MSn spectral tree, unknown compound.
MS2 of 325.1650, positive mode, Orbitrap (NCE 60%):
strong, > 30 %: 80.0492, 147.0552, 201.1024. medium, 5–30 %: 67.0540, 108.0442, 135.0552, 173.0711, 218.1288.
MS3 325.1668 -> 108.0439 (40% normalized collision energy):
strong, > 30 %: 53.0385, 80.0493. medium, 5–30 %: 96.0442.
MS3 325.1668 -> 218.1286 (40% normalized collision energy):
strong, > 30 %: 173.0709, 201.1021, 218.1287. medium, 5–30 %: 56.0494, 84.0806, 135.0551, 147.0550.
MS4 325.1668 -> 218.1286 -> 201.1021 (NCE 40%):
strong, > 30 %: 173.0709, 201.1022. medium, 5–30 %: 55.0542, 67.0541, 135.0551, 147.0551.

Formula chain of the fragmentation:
C18H21N4O2+ -(C12H15N3O)-> C6H6NO+
C18H21N4O2+ -(C6H5NO)-> C12H16N3O+ -(H3N)-> C12H13N2O+
Identify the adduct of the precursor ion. [M+H]+. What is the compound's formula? C18H20N4O2. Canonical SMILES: O=C(Cn1cccc1)NCC1CCCN1c1nc2ccccc2o1.
